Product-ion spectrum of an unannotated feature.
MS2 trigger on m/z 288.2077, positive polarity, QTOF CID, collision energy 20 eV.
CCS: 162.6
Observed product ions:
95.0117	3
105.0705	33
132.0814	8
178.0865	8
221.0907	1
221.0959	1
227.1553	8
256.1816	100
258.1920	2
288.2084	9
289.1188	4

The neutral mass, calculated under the [M+H]+ assumption, is 288.2077 - 1.0073 = 287.2004 Da.
We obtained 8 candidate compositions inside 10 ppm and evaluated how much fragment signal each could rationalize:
C14H26FN3O2 -1.7 ppm, 0%
C17H25N3O +2.3 ppm, 90%
C7H23F2N9O +3.7 ppm, 84%
C12H25F4N3 +6.8 ppm, 0%
C10H22FN9 +7.7 ppm, 24%
Top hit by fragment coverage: C17H25N3O [+2.3 ppm, RDBE 7]
Peak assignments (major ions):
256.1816 C16H22N3+, loss of methanol (CH4O)
227.1553 C15H19N2+, loss of C2H7NO
132.0814 C9H10N+, loss of C8H16N2O
105.0705 C8H9+, loss of C9H17N3O
Fragments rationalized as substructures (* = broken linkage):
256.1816 *Cc1cccc(CNCc2c[nH]nc2C(C)(C)C)c1
132.0814 *CNCc1cccc(C*)c1
105.0705 *Cc1cccc(C*)c1
The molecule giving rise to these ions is c1(CNCc2c[nH]nc2C(C)(C)C)cccc(COC)c1 (C17H25N3O).
